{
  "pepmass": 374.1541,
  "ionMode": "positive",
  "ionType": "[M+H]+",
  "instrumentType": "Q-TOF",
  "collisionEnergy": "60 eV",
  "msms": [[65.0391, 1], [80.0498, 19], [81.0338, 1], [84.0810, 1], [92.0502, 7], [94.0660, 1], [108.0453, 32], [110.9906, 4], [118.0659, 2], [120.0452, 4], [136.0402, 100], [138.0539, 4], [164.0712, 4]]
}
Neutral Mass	373.1460
Precursor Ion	C19H24N3O3S+
Fragments	136.0402 C7H6NO2+, 110.9906 C5H3OS+, 108.0453 C6H6NO+, 92.0502 C6H6N+, 80.0498 C5H6N+
Formula	C19H23N3O3S
Rdbe	10
Smiles	CCOc1nc(C)ccc1C(=O)N1CCC(NC(=O)c2ccsc2)CC1
Name	N-[1-(2-ethoxy-6-methylpyridine-3-carbonyl)piperidin-4-yl]thiophene-3-carboxamide
